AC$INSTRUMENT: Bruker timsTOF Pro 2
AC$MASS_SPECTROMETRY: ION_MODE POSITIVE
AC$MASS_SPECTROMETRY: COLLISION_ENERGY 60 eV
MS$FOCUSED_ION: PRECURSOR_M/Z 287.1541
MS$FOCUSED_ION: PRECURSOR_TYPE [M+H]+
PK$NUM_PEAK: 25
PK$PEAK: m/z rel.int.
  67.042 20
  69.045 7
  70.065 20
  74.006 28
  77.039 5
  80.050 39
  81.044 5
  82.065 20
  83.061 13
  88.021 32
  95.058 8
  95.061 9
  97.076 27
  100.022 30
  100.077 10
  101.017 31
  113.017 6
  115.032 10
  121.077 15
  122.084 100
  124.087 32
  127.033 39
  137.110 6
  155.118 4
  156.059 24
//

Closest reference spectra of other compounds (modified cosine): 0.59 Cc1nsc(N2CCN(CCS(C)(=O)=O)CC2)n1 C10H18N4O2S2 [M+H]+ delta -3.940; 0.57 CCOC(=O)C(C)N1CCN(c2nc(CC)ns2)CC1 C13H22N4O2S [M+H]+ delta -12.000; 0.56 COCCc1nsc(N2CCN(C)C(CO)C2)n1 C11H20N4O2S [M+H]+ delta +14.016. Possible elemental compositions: C20H18N2 (-0.6 ppm), C12H22N4O2S (+1.7 ppm), C9H20F2N4O4 (+5.5 ppm), C14H20F2N2O2 (-8.6 ppm), C12H19FN4O3 (+9.5 ppm); 18 CHNOPSFCl formulas within 10 ppm. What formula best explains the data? C12H22N4O2S. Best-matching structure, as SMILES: CCc1nsc(N2CCN(CC(O)COC)CC2)n1. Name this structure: 1-[4-(3-ethyl-1,2,4-thiadiazol-5-yl)piperazin-1-yl]-3-methoxypropan-2-ol.
